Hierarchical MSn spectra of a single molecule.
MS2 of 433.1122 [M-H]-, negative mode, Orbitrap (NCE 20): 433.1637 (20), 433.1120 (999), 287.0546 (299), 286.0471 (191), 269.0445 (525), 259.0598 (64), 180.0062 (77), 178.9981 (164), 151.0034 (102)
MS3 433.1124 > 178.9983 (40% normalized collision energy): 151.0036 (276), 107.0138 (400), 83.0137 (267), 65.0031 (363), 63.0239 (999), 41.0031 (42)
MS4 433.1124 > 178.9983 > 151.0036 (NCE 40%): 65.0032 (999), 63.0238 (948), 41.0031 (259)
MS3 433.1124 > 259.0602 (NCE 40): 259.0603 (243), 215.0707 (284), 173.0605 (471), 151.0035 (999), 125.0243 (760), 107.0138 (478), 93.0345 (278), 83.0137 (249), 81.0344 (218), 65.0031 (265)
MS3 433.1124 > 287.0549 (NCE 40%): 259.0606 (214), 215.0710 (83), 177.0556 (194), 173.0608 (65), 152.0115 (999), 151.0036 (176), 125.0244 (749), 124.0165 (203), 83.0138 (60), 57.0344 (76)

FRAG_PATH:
C21H21O10- -(C13H18O5)-> C8H3O5- -(CO)-> C7H3O4-
C21H21O10- -(C7H10O5)-> C14H11O5-
C21H21O10- -(C6H10O4)-> C15H11O6-
- Neutral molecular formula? C21H22O10
- Is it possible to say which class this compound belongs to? Flavonoids / Flavonoid glycosides
- What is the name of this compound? Engeletin
- Putative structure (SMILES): C1(=O)c2c(O)cc(O)cc2OC(c2ccc(O)cc2)C1OC1OC(C)C(O)C(O)C1O
